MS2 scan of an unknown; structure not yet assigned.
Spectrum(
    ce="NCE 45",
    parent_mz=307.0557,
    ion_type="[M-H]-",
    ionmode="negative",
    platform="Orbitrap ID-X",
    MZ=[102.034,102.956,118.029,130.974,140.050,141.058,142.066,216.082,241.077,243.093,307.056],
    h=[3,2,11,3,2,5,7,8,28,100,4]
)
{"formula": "C17H12N2O2S", "smiles": "N#Cc1ccc(S(=O)(=O)Nc2cccc3ccccc23)cc1"}
